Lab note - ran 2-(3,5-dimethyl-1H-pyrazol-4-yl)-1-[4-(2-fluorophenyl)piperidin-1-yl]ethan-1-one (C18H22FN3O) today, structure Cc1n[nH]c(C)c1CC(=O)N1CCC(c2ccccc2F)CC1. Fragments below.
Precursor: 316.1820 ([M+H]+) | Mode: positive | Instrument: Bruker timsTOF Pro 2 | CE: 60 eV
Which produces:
-----
68.0496		16;
82.0652		3;
95.0609		2;
109.0452		12;
109.0766		100;
115.0549		3;
123.0608		2;
135.0610		5;
137.0715		3;
180.1193		4
-----
CCS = 185.4
